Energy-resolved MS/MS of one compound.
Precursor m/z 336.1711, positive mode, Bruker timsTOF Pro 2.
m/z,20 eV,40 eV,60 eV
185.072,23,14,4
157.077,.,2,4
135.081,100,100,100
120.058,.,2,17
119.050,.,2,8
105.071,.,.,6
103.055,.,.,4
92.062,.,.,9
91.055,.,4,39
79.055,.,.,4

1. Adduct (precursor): [M+H]+
2. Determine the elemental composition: C20H21N3O2
3. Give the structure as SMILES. c1(C)cc(CNC(=O)c2ccc(-n3cc(C)cn3)cc2)ccc1OC
